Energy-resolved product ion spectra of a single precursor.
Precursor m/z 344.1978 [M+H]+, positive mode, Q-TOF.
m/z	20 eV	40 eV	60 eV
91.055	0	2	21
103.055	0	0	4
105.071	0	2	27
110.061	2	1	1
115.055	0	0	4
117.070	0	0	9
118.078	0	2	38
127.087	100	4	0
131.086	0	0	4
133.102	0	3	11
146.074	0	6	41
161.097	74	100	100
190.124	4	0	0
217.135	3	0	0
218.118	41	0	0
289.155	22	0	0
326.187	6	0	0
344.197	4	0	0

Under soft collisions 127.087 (C6H11N2O+) leads; under hard collisions 161.097 (C11H13O+) leads.
{"formula": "C19H25N3O3", "smiles": "C#CCNC(=O)CCNC(=O)CNC(=O)c1ccc(C(C)(C)C)cc1"}
